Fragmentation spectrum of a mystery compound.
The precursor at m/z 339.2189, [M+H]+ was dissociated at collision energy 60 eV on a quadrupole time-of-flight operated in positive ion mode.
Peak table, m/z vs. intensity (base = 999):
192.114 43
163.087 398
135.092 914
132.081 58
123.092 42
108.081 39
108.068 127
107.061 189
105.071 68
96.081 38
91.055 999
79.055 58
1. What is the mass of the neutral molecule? 338.2107
2. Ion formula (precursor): C20H27N4O+
3. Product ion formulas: 163.087 C9H11N2O+, 135.092 C8H11N2+, 108.068 C6H8N2+, 107.061 C6H7N2+, 91.055 C7H7+
4. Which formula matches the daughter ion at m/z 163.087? C9H11N2O+
5. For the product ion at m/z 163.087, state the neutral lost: C11H16N2
6. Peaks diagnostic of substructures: 91.055 = benzyl/tropylium
7. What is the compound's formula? C20H26N4O
8. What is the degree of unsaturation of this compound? 10
9. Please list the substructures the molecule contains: amide, tertiary amine, benzene ring, piperazine, imidazole
10. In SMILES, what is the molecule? O=C(Cn1cnc2c1CCCC2)N1CCN(Cc2ccccc2)CC1
